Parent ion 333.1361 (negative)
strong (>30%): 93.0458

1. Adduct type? [M-H]-
2. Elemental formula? C19H18N4O2
3. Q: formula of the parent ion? C19H17N4O2-
4. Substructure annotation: amide, benzene ring, pyridine
5. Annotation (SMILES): c1cc(C)nc2c(C(=O)NCCC(=O)Nc3ccncc3)cccc12
6. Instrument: Bruker timsTOF Pro 2
7. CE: 60 eV
8. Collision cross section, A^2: 180.2
